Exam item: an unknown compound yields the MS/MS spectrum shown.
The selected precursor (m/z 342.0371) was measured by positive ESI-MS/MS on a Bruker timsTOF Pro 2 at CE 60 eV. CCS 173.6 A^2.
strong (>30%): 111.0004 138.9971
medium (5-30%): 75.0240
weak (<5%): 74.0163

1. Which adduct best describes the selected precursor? [M+H]+
2. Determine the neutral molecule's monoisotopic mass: 341.0289
3. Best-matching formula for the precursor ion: C15H14ClFNO3S+
4. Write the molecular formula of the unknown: C15H13ClFNO3S
5. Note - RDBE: 9
6. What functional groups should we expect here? amide; sulfone; benzene ring; aryl fluoride; aryl chloride
7. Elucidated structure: c1(NC(=O)c2ccc(Cl)cc2)ccc(F)cc1CS(C)(=O)=O
